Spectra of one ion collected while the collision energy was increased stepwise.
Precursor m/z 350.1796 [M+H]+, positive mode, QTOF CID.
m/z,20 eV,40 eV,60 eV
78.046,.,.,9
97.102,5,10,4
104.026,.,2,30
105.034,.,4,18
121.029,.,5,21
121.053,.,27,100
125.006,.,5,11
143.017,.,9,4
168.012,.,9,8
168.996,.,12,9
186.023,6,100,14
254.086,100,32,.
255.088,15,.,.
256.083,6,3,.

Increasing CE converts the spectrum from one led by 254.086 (C12H16NO3S+) to one led by 121.053 (C7H7NO+).
Key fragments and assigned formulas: 254.086 C12H16NO3S+, 186.023 C7H8NO3S+, 168.996 C7H5O3S+, 125.006 C6H5OS+, 121.053 C7H7NO+, 105.034 C7H5O+, 104.026 C7H4O+
What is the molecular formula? C19H27NO3S
Annotation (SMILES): CC1(NC(=O)c2ccc(S(=O)(=O)C3CCCC3)cc2)CCCCC1
